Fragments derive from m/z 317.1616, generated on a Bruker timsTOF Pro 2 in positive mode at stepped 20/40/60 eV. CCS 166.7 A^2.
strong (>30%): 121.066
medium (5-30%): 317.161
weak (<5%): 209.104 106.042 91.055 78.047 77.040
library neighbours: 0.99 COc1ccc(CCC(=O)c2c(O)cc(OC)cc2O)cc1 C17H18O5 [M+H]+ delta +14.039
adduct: [M+H]+
neutral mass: 316.1535
candidate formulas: C16H20N4O3 (+2.5 ppm), C13H27ClF2N2S (-2.6 ppm), C11H20F4N4O2 (+6.6 ppm), C16H23ClF2N2 (+8.0 ppm), C9H25N4O6P (+10.0 ppm); 36 CHNOPSFCl formulas within 10 ppm
formula: C16H20N4O3
diagnostic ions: 121.066 = methoxybenzyl; 91.055 = benzyl/tropylium; 77.040 = phenyl
smiles: n1nc(N2CCCN(Cc3ccc(OC)cc3)C(=O)C2)oc1C
name: 1-[(4-methoxyphenyl)methyl]-4-(5-methyl-1,3,4-oxadiazol-2-yl)-1,4-diazepan-2-one
